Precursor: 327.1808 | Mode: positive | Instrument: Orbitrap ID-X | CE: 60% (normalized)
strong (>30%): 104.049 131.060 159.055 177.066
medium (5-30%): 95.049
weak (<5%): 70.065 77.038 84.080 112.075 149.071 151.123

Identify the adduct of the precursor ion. [M+H]+. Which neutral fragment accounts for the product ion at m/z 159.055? C9H16N2O. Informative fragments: 84.080 = tetrahydropyridinium (piperidine type); 77.038 = phenyl. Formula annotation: C18H22N4O2. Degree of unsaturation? 10. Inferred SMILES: Cc1cc(C(=O)N2CCCC(C(=O)NC3CC3)C2)c2[nH]ncc2c1.
